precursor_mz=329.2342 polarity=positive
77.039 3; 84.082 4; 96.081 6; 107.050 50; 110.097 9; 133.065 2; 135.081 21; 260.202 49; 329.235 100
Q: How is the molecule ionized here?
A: [M+H]+
Q: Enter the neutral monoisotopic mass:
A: 328.2263
Q: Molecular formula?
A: C19H28N4O
Q: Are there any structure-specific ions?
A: 107.050 = hydroxybenzyl, 84.082 = tetrahydropyridinium (piperidine type), 77.039 = phenyl
Q: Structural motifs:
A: tertiary amine; benzene ring; piperidine
Q: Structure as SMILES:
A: c1(CCC2CCN(CCn3cncn3)CC2)ccc(OCC)cc1
Q: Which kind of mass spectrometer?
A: Bruker timsTOF Pro 2
Q: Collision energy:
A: stepped 20/40/60 eV
Q: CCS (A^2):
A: 190.7
